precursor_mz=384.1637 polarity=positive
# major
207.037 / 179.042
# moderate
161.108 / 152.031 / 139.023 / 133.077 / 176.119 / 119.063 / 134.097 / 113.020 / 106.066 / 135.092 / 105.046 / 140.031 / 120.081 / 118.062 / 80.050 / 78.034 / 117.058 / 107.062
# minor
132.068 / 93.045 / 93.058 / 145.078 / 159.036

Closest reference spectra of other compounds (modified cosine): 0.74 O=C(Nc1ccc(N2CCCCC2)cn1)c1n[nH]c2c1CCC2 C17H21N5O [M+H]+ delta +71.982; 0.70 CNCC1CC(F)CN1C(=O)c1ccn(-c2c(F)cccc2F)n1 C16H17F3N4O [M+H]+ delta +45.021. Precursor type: [M+H]+. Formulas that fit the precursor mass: C20H19F2N5O (+1.7 ppm), C17H23F2N5OS (-7.1 ppm), C9H25ClF3N9S (-7.8 ppm); 87 CHNOPSFCl formulas within 10 ppm. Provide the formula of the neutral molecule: C20H19F2N5O. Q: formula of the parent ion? C20H20F2N5O+. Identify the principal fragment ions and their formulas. 207.037 C10H5F2N2O+, 179.042 C9H5F2N2+, 176.119 C10H14N3+, 161.108 C10H13N2+, 113.020 C6H3F2+. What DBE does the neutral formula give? 13. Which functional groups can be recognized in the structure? amide, benzene ring, pyridine, piperidine, pyrazole, aryl fluoride. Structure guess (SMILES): O=C(Nc1ccc(N2CCCCC2)cn1)c1ccn(-c2c(F)cccc2F)n1. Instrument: Bruker timsTOF Pro 2. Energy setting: 60 eV. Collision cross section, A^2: 197.7.
